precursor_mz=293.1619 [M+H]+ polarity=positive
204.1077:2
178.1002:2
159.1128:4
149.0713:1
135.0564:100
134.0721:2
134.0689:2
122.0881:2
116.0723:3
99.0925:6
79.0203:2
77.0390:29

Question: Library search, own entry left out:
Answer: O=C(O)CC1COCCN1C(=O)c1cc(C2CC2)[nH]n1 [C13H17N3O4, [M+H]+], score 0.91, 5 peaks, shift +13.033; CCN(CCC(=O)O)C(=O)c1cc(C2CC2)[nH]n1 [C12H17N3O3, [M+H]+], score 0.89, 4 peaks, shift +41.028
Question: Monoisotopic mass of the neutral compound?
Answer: 292.1535
Question: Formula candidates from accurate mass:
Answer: C14H20N4O3 (+3.7 ppm), C9H21ClN8O (+6.6 ppm), C8H21N8O2P (+7.2 ppm), C9H20F4N4O2 (+8.2 ppm), C14H23ClF2N2 (+9.7 ppm); 16 CHNOPSFCl formulas within 10 ppm
Question: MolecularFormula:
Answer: C14H20N4O3
Question: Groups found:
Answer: amide; methoxy; piperazine; pyrazole
Question: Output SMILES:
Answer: N1(C(=O)c2cc(C3CC3)[nH]n2)CCN(C(=O)COC)CC1
Question: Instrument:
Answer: Bruker timsTOF Pro 2
Question: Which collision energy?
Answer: 40 eV
Question: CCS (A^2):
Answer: 171.4
